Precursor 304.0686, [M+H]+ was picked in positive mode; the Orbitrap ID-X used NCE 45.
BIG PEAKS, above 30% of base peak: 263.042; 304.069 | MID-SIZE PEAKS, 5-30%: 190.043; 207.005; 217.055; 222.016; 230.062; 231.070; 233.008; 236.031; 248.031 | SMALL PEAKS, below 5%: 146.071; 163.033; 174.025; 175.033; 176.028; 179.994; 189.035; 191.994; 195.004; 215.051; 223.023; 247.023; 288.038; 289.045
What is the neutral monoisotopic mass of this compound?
303.0612
Formula, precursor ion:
C13H14N5S2+
Assign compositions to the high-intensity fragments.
289.045 C12H11N5S2+, 288.038 C12H10N5S2+, 190.043 C9H8N3S+
Which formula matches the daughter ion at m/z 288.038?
C12H10N5S2+
Which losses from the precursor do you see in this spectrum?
CH3 (a methyl radical) to 289.045
What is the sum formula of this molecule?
C13H13N5S2
Unsaturation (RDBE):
10
Groups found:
aniline nitrogen, pyridine, thiazole
Best-matching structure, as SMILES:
CNc1nc(-c2cccc(-c3csc(NC)n3)n2)cs1
